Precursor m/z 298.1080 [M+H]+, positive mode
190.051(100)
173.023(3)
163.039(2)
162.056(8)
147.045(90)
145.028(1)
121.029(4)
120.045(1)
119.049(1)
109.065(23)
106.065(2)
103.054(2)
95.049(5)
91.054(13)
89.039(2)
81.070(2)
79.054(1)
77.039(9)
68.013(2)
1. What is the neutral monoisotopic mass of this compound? 297.1001
2. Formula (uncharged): C17H15NO4
3. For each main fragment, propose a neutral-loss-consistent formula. 190.051 C10H8NO3+, 147.045 C9H7O2+, 109.065 C7H9O+
4. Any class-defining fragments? 77.039 = phenyl
5. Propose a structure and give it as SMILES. Cc1ccc(C(C)NC(=O)c2cc(=O)c3ccccc3o2)o1
6. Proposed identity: N-[1-(5-methylfuran-2-yl)ethyl]-4-oxo-4H-chromene-2-carboxamide
7. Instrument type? Bruker timsTOF Pro 2
8. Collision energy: 40 eV
9. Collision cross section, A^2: 173.9
